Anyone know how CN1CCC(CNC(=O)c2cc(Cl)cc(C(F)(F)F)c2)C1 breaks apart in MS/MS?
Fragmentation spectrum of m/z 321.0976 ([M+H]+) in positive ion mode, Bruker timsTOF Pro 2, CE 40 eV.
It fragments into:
70.066|2% "C4H8N+",82.066|2% "C5H8N+",84.082|9% "C5H10N+",96.082|17% "C6H10N+",98.097|19% "C6H12N+",178.988|16% "C7H3ClF3+",193.003|11%,206.983|100% "C8H3ClF3O+",220.014|11% "C9H6ClF3N+",222.030|2% "C9H8ClF3N+"
321.098|13% "C14H17ClF3N2O+"
CCS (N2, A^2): 176.6
